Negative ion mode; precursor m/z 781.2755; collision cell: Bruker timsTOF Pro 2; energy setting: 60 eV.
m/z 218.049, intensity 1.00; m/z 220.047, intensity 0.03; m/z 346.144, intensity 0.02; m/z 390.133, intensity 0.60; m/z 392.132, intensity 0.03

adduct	[2M-H]-
formula	C18H22ClN5O3
smiles	CN(C)CCN(CC(=O)O)C(=O)c1nc(C2CC2)n(-c2ccccc2Cl)n1
